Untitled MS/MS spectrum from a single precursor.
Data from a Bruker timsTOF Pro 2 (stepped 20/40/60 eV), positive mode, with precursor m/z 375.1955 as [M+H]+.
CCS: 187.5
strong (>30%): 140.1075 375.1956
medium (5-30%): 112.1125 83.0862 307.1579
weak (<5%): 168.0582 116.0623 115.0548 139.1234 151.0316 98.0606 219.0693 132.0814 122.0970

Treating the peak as [M+H]+ leaves a neutral of 375.1955 - 1.0073 = 374.1882 Da.
Taking C20H27ClN4O from the 72 candidates at 10 ppm (+2.4 ppm error, RDBE 9).
Fragment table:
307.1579 C17H24ClN2O+, loss of C3H4N2
168.0582 C9H11ClN+, loss of C11H17N3O
140.1075 C8H14NO+, loss of C12H14ClN3
112.1125 C7H14N+, loss of C13H14ClN3O
83.0862 C6H11+, loss of C14H17ClN4O
Fragment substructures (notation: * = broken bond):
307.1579 *C(c1ccccc1Cl)C(C)NC(=O)C1CCN(C)C(C)C1
168.0582 *NC(C)C(*)c1ccccc1Cl
140.1075 *C(=O)C1CCN(C)C(C)C1
112.1125 *C1CCN(C)C(C)C1
The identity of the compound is CC(NC(=O)C1CCN(C)C(C)C1)C(c1ccccc1Cl)n1cccn1, formula C20H27ClN4O.
